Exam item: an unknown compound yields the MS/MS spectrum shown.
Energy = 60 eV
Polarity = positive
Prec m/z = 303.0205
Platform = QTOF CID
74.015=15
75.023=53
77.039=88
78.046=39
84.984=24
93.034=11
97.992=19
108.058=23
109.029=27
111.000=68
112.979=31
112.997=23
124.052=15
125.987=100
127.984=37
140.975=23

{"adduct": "[M+H]+", "formula": "C11H11ClN2O4S", "smiles": "c1(S(=O)(=O)n2cccn2)cc(OC)c(Cl)cc1OC"}
